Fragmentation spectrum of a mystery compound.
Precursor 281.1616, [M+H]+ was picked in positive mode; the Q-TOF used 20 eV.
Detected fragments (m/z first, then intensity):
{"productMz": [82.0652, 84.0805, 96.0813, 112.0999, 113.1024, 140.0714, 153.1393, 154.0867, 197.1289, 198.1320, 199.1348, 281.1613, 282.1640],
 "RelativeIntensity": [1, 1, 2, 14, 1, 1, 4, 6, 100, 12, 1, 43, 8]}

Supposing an [M+H]+ ion, M works out to 281.1616 - 1.0073 = 280.1543 Da.
Formula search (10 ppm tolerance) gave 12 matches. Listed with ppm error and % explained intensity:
C13H20N4O3 +2.8 ppm, 86%
C11H22F2N4S +3.6 ppm, 24%
C8H21ClN8O +5.8 ppm, 81%
C11H17FN8 -6.1 ppm, 15%
Anyone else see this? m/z 153.1393 fits C9H17N2+ from C13H20N4O3 but nothing from C8H21ClN8O.
Selected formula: C13H20N4O3 (error +2.8 ppm, RDBE 6).
MS2 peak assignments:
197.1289 C10H17N2O2+, loss of C3H4N2O
154.0867 C8H12NO2+, loss of C5H9N3O
153.1393 C9H17N2+, loss of C4H4N2O3
112.0999 C6H12N2+, loss of C7H9N2O3
Substructures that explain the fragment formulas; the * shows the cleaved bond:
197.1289 *CN1CCCN(C2CCOC2=O)CC1
112.0999 *CN1CCCN(*)CC1
With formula C13H20N4O3, the structure that explains the spectrum is Cc1nc(CN2CCCN(C3CCOC3=O)CC2)no1.
